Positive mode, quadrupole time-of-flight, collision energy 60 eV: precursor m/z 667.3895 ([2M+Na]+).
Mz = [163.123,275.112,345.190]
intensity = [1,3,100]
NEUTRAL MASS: 322.2005
FORMULA: C16H26N4O3
PRECURSOR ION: C32H52N8NaO6+
FRAGMENTS: 345.190 C16H26N4NaO3+
SMILES: C1C(OC)CN(C(=O)c2cnn(C(CC)CC)c2C)C1C(N)=O
